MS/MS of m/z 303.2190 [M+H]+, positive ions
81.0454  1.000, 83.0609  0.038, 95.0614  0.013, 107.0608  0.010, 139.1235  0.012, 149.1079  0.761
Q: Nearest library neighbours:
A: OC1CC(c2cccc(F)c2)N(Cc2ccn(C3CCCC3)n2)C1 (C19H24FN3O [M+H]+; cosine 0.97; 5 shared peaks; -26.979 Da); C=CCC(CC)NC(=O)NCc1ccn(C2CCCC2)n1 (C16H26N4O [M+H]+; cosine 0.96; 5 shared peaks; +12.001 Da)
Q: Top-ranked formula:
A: C17H26N4O
Q: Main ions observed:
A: 149.1079 C9H13N2+; 83.0609 C4H7N2+; 81.0454 C4H5N2+
Q: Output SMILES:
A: O=C1CN(Cc2ccn(C3CCCC3)n2)C2CCCCC2N1
Q: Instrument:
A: Bruker timsTOF Pro 2
Q: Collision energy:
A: 40 eV
Q: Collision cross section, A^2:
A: 175.0
